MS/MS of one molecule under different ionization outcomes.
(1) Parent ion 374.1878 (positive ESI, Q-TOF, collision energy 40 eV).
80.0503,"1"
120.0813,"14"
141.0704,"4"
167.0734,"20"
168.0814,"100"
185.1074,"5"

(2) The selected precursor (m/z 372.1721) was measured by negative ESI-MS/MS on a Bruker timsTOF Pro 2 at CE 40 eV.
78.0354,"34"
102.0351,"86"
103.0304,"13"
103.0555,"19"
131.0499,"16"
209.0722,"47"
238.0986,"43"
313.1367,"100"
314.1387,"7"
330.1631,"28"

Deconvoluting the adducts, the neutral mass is 373.1805 from 374.1878 as [M+H]+; 373.1794 from 372.1721 as [M-H]-.
Formula: C23H23N3O2
Fragments: from the [M+H]+ precursor, 185.1074 C12H13N2+; 168.0814 C12H10N+; 167.0734 C12H9N+; 120.0813 C8H10N+
Smiles: CC(=O)NC(Cc1ccccc1)C(=O)NC(c1ccccc1)c1cccnc1
Name: (2S)-2-acetamido-3-phenyl-N-[phenyl(pyridin-3-yl)methyl]propanamide
